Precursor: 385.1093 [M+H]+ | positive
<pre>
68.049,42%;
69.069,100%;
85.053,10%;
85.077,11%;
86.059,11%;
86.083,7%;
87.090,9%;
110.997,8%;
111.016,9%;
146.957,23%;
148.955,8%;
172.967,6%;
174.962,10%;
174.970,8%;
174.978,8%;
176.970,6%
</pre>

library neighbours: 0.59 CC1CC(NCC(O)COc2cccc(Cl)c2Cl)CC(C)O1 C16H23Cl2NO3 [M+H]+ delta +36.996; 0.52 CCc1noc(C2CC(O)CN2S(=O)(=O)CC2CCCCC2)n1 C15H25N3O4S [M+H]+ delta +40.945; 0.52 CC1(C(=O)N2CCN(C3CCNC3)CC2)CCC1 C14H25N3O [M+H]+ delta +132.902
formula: C18H22Cl2N2O3
fragments: 174.970 C7H5Cl2O+; 87.090 C4H11N2+; 86.083 C4H10N2+; 86.059 C4H8NO+; 85.077 C4H9N2+; 85.053 C4H7NO+; 69.069 C5H9+; 68.049 C4H6N+
groups: amide, benzene ring, piperazine, aryl chloride
name: 1-(4-cyclopentanecarbonylpiperazin-1-yl)-2-(3,4-dichlorophenoxy)ethan-1-one
smiles: C(Oc1ccc(Cl)c(Cl)c1)C(=O)N1CCN(C(=O)C2CCCC2)CC1
instrument: Bruker timsTOF Pro 2
collision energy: 60 eV
ccs: 182.0
